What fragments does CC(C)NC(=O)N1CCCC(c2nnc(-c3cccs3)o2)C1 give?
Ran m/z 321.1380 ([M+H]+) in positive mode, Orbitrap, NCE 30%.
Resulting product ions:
MAJOR: 207.0584,236.0849,262.0642
MODERATE: 110.9896,137.0163
